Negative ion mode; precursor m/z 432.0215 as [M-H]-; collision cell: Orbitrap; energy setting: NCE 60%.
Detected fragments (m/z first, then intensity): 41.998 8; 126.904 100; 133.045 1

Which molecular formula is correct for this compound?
C18H16IN3O2
Assign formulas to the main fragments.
41.998 CNO-
Groups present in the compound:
amide, methoxy, aniline nitrogen, benzene ring, pyridine
Identify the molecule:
6-iodo-4-(3-methoxyphenylamino)-8-methylquinoline-3-carboxamide
Annotated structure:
COc1cccc(Nc2c(C(N)=O)cnc3c(C)cc(I)cc23)c1
